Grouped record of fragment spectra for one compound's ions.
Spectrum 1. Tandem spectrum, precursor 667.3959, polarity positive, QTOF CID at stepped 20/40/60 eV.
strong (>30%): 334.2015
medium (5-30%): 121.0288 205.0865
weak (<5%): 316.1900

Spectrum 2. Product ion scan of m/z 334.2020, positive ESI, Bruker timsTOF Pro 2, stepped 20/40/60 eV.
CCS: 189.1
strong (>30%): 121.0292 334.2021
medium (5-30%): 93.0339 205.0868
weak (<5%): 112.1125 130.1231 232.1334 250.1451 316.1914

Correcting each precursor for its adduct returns 333.1943 from 667.3959 as [2M+H]+; 333.1947 from 334.2020 as [M+H]+.
1. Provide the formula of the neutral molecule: C19H27NO4
2. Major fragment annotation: from the [M+H]+ precursor, 316.1914 C19H26NO3+; 205.0868 C12H13O3+; 121.0292 C7H5O2+; 112.1125 C7H14N+; 93.0339 C6H5O+
3. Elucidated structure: CC1(C)CN(C(=O)c2ccc(OC3CCOCC3)cc2)CCC1O
